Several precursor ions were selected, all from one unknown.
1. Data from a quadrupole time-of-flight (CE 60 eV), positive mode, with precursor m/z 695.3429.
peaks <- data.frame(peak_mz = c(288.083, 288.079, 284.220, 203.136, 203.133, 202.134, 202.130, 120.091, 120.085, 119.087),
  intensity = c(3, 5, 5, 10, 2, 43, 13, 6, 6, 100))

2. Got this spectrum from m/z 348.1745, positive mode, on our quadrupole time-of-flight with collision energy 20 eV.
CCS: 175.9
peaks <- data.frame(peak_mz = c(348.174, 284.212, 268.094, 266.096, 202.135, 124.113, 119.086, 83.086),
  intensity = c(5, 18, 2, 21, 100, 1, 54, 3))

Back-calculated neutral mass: 347.1678 from 695.3429 as [2M+H]+, 347.1672 from 348.1745 as [M+H]+.
1. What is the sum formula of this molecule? C18H25N3O2S
2. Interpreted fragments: from the [M+H]+ precursor, 266.096 C12H16N3O2S+, 119.086 C9H11+
3. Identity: 4-cyclohexyl-3-[(3,5-dimethylphenyl)methanesulfonyl]-5-methyl-4H-1,2,4-triazole
4. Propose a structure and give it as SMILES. Cc1cc(C)cc(CS(=O)(=O)c2nnc(C)n2C2CCCCC2)c1
